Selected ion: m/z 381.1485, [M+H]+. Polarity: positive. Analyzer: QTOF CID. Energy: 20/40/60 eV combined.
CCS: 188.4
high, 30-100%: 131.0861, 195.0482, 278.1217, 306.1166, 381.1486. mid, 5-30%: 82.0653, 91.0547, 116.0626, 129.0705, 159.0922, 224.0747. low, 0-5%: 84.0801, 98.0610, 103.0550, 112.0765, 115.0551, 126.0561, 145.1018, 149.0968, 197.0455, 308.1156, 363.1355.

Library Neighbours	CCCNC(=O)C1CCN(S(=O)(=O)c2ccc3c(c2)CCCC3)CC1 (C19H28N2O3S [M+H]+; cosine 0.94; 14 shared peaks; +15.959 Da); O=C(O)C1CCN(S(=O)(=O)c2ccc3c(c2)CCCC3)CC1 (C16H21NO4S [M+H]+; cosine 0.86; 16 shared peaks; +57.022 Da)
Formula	C18H24N2O5S
Precursor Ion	C18H25N2O5S+
Neutral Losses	C2H5NO2 (glycine) to 306.1166
Rdbe	8
Name	2-{[1-(5,6,7,8-tetrahydronaphthalene-2-sulfonyl)piperidin-4-yl]formamido}acetic acid
Smiles	O=C(O)CNC(=O)C1CCN(S(=O)(=O)c2ccc3c(c2)CCCC3)CC1
